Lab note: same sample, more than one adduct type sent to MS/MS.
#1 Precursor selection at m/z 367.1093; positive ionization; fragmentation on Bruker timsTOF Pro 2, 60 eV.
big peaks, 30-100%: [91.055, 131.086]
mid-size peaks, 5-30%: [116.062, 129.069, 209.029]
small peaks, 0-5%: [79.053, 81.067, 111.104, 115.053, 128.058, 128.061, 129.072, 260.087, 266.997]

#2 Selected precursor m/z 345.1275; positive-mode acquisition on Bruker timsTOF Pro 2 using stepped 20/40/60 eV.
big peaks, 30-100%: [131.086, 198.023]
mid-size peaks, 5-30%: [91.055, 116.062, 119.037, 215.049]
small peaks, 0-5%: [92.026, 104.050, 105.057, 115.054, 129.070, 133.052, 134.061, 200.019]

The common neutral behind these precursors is 344.1201 from 367.1093 as [M+Na]+; 344.1202 from 345.1275 as [M+H]+.
MolecularFormula: C18H20N2O3S
Annotated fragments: from the [M+H]+ precursor, 198.023 C8H8NO3S+, 131.086 C10H11+, 119.037 C7H5NO+, 116.062 C9H8+, 91.055 C7H7+
Best-matching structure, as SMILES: CS(=O)(=O)Nc1ccccc1C(=O)NC1CCCc2ccccc21
Name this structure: 2-methanesulfonamido-N-(1,2,3,4-tetrahydronaphthalen-1-yl)benzamide
